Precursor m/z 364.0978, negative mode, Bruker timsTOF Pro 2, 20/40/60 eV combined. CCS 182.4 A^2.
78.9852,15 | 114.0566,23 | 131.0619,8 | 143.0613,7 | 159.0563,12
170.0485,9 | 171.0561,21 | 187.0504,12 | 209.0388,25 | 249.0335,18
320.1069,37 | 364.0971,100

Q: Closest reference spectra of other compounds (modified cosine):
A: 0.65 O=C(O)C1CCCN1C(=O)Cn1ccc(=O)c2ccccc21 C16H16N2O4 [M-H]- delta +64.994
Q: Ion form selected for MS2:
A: [M-H]-
Q: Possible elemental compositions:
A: C16H19N3O5S (+1.5 ppm), C17H21ClN3O2P (-2.5 ppm), C14H16ClF4N5 (+5.6 ppm), C12H23Cl2F2N3O3 (-9.2 ppm); 110 CHNOPSFCl formulas within 10 ppm
Q: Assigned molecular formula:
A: C16H19N3O5S
Q: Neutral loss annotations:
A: CO2 (carbon dioxide) to 320.1069
Q: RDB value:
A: 9
Q: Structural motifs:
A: carboxylic acid; amide; sulfone; benzene ring; pyrrolidine; imidazole
Q: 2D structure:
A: CS(=O)(=O)Cc1nc2ccccc2n1CC(=O)N1CCCC1C(=O)O
